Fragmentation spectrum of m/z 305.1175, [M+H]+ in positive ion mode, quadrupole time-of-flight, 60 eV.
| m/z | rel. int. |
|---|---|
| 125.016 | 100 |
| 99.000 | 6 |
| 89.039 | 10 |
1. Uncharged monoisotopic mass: 304.1091
2. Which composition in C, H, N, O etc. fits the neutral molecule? C15H17ClN4O
3. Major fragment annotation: 125.016 C7H6Cl+, 89.039 C7H5+
4. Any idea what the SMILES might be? O=C(c1cnn(Cc2ccccc2Cl)c1)N1CCNCC1
